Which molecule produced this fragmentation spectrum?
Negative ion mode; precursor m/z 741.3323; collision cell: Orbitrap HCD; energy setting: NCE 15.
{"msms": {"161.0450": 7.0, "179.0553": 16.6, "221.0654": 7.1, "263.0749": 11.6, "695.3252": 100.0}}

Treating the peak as [M+HCOO]- leaves a neutral of 741.3323 - 44.9982 = 696.3341 Da.
How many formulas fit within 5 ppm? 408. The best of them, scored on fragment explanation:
C34H55F3O7S2 0.0 ppm, 100%
C32H44N10O8 -0.4 ppm, 100%
C30H52F4O13 -0.4 ppm, 100%
C35H52O14 -2.3 ppm, 100%
Parsimony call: C35H52O14 (-2.3 ppm, RDBE 10) beats C32H44N10O8, which covers the fragments equally but needs more heteroatom kinds.
MS2 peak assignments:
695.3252 C35H51O14-, loss of formic acid from the adduct (CH2O2)
263.0749 C10H15O8-, loss of C26H38O8
221.0654 C8H13O7-, loss of C28H40O9
179.0553 C6H11O6-, loss of C30H42O10
161.0450 C6H9O5-, loss of C30H44O11
Candidate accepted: CC12CCC(OC3OC(CO)C(O)C(OC4OC(CO)C(O)C(O)C4O)C3O)CC1=CCC1C2CCC2(C)C(=C3COC(=O)C3)CCC12O, C35H52O14.
